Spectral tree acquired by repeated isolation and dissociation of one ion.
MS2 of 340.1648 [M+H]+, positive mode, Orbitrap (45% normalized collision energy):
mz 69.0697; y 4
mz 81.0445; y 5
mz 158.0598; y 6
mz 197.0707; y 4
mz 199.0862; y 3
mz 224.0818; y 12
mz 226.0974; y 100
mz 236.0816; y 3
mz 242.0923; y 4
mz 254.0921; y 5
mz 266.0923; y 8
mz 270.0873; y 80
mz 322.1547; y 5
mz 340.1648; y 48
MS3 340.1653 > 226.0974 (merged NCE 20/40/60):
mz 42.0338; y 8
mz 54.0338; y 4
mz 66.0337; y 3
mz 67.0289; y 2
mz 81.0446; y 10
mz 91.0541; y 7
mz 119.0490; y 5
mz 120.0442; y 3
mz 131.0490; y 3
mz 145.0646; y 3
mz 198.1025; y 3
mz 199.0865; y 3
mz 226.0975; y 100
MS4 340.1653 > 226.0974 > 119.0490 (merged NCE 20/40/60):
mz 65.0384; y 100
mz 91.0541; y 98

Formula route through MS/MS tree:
C19H22N3O3+ -(C6H10O2)-> C13H12N3O+ -(C5H5N3)-> C8H7O+
Question: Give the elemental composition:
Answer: C19H21N3O3
Question: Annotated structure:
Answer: c1c(C(=O)O)nn2c(C)cc(-c3ccc(OCCC(C)C)cc3)nc12
